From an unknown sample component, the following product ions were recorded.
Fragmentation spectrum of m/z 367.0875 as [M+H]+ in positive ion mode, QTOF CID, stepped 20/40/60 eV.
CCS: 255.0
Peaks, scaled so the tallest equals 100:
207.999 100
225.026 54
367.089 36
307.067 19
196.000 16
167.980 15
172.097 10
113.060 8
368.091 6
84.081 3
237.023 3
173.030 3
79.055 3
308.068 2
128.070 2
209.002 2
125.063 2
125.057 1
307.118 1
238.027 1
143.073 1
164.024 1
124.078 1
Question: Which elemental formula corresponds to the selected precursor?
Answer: C17H20ClN2O3S+
Question: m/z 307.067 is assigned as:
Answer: C15H16ClN2OS+
Question: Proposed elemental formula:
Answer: C17H19ClN2O3S
Question: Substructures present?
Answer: carboxylic acid; secondary amine; benzene ring; thiazole; aryl chloride
Question: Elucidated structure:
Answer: C1COCCC1(CC(=O)O)NCc1nc(-c2cccc(Cl)c2)cs1
